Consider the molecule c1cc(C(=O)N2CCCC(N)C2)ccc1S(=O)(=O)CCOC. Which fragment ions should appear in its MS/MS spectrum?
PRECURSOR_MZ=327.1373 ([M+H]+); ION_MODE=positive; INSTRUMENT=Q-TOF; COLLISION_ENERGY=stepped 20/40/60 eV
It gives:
310.111:100 227.038:89 327.138:39 105.034:35 121.030:24 77.039:11 93.034:5 135.045:5 186.092:5 104.026:4 187.100:4
Ion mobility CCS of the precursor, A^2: 184.9
